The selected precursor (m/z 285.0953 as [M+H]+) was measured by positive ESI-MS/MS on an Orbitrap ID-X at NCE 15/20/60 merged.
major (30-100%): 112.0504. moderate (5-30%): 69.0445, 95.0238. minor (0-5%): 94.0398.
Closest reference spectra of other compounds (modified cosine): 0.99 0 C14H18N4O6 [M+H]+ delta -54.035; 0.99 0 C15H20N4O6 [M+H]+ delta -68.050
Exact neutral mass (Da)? 284.0869
Which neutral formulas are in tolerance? C15H10F2N4 (+2.4 ppm), C9H12N6O5 (+3.9 ppm), C11H18F2O4S (-4.8 ppm); 17 CHNOPSFCl formulas within 5 ppm
Neutral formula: C9H12N6O5
rdbe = 7
Molecule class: Organooxygen compounds / Carbohydrates and carbohydrate conjugates
Tentative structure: [N-]=[N+]=NC1(CO)OC(n2ccc(N)nc2=O)C(O)C1O
Any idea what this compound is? 4'-Azidocytidine
